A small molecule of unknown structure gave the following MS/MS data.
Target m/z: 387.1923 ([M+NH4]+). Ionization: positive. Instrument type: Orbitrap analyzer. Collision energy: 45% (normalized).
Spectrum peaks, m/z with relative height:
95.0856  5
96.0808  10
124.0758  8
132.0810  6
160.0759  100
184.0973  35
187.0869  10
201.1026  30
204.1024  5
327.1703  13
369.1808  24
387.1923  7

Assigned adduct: [M+NH4]+. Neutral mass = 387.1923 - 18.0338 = 369.1585 Da.
There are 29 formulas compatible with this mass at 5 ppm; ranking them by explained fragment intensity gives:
C14H23N7O3S +0.4 ppm, 100%
C21H23NO5 +2.3 ppm, 100%
C19H25F2NO2S +2.9 ppm, 100%
Fragment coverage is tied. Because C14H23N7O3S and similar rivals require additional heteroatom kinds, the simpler C21H23NO5 is chosen (+2.3 ppm; RDBE 11).
Subformula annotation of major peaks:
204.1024 C12H14NO2+, loss of C9H13NO3
160.0759 C10H10NO+, loss of C11H17NO4
132.0810 C9H10N+, loss of C12H17NO5
124.0758 C7H10NO+, loss of C14H17NO4
96.0808 C6H10N+, loss of C15H17NO5
95.0856 C7H11+, loss of C14H16N2O5
The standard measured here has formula C21H23NO5 and structure COc1cc2c(cc1O)C1(OC)Cc3ccc4c(c3C1N(C)CC2)OCO4.
Origin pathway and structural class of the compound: Alkaloids; Tyrosine alkaloids; Isoquinoline alkaloids
Which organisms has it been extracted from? Fumaria rostellata
